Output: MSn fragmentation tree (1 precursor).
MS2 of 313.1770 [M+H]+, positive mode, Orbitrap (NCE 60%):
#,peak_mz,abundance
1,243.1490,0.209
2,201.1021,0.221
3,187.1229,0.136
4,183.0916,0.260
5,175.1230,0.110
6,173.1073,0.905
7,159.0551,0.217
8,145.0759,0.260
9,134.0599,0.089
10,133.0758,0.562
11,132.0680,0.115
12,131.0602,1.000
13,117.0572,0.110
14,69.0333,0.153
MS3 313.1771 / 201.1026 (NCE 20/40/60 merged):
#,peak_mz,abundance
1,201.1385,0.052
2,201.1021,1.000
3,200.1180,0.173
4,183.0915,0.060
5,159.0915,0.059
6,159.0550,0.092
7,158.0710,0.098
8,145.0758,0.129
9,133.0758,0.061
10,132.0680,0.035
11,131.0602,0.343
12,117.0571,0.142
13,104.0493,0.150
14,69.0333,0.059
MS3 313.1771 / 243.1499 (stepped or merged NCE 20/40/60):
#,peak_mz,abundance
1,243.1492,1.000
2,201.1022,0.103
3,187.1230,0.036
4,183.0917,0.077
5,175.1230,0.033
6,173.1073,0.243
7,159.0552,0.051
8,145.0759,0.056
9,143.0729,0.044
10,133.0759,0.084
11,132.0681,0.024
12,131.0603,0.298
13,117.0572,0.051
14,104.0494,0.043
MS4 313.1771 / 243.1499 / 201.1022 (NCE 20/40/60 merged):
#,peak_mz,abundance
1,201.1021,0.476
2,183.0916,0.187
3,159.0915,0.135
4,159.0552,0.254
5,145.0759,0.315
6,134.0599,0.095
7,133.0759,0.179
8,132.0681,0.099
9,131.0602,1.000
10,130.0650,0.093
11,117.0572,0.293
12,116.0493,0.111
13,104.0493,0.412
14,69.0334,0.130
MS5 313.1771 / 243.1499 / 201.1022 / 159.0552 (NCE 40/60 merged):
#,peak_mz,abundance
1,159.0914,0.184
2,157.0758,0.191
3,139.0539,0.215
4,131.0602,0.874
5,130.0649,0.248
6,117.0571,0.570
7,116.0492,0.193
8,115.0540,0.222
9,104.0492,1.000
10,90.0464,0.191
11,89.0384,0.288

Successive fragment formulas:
C16H21N6O+, minus C4H8N4 gives C12H13N2O+
C16H21N6O+, minus CH2N4 gives C15H19N2O+, minus C3H6 gives C12H13N2O+, minus C3H6 gives C9H7N2O+
FORMULA	C16H20N6O
SMILES	CC(C)n1ccc2c(NC(=O)CCCn3cnnn3)cccc21
